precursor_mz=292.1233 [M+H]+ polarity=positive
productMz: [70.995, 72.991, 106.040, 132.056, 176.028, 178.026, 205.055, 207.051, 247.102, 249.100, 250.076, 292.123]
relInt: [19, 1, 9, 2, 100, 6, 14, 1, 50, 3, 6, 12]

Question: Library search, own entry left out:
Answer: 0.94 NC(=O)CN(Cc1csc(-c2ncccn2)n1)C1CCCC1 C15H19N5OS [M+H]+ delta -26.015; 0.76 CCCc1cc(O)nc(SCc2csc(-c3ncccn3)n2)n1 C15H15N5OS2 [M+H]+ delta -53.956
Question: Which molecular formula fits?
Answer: C13H17N5OS
Question: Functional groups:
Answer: amide, tertiary amine, thiazole, pyrimidine
Question: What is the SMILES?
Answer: CC(C)N(CC(N)=O)Cc1csc(-c2ncccn2)n1
Question: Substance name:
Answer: 2-[(propan-2-yl)({[2-(pyrimidin-2-yl)-1,3-thiazol-4-yl]methyl})amino]acetamide
Question: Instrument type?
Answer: Bruker timsTOF Pro 2
Question: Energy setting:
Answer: 20/40/60 eV combined
Question: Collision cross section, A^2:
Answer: 163.9
